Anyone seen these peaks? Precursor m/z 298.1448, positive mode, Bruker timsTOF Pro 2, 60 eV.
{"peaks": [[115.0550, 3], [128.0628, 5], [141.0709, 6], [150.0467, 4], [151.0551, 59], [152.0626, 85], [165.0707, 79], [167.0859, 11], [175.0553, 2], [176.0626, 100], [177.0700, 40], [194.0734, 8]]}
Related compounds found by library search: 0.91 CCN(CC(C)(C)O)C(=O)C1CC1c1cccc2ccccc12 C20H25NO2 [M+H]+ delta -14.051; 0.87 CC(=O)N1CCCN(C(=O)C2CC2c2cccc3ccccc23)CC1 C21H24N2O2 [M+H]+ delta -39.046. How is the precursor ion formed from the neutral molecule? [M+H]+. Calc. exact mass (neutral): 297.1365. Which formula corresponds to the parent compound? C18H19NO3. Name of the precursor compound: methyl (2S)-2-{[2-(naphthalen-1-yl)cyclopropyl]formamido}propanoate. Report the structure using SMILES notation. COC(=O)C(C)NC(=O)C1CC1c1cccc2ccccc12.
